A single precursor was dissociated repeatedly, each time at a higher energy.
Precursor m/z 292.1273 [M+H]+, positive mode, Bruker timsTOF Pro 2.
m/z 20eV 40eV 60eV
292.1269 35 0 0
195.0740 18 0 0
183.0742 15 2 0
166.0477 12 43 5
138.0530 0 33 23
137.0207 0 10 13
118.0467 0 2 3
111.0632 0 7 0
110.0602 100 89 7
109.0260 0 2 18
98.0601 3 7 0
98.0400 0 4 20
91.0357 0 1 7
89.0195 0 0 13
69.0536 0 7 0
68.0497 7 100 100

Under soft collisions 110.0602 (C6H8NO+) leads; under hard collisions 68.0497 (C4H6N+) leads.
{"fragments": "195.0740 C7H10F3N2O+, 183.0742 C6H10F3N2O+, 166.0477 C6H7F3NO+, 138.0530 C5H7F3N+, 137.0207 C5H4F3O+, 110.0602 C6H8NO+, 109.0260 C4H4F3+, 98.0400 C5H5FN+", "formula": "C12H16F3N3O2", "smiles": "n1oc(C)c(CNC(=O)C2CNCC2C(F)(F)F)c1C", "name": "(3S,4S)-N-[(3,5-dimethyl-1,2-oxazol-4-yl)methyl]-4-(trifluoromethyl)pyrrolidine-3-carboxamide"}
